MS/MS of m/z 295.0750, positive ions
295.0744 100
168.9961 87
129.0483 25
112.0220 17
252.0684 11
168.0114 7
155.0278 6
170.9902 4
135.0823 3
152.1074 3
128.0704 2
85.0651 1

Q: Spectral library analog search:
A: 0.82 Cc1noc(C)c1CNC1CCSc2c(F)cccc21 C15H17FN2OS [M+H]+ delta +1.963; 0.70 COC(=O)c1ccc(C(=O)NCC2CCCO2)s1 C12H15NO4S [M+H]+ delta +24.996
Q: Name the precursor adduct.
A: [M+H-CH3OH]+
Q: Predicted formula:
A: C14H18N2O5S
Q: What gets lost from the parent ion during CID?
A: CHNO (isocyanic acid) to 252.0684
Q: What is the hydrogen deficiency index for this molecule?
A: 7
Q: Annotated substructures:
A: ester; amide; methoxy; carbamate; piperidine; thiophene
Q: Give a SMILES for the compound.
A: O=C(OC)c1ccc(C(=O)NC2CCCN(C(=O)OC)C2)s1
Q: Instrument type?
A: Bruker timsTOF Pro 2
Q: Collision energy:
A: 20 eV
Q: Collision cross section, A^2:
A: 164.4
